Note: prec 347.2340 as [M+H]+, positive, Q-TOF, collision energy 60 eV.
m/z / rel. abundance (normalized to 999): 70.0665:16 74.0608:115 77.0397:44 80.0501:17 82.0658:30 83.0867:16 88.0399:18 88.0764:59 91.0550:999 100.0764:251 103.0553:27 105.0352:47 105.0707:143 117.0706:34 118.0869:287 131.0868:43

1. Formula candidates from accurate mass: C20H30N2O3 (+3.1 ppm), C15H31ClN6O (+5.6 ppm), C14H31N6O2P (+6.1 ppm); 19 CHNOPSFCl formulas within 10 ppm
2. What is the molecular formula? C20H30N2O3
3. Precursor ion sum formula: C20H31N2O3+
4. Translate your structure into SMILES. O=C(NCC1(c2ccccc2)CCCCCC1)N1CCOC(CO)C1
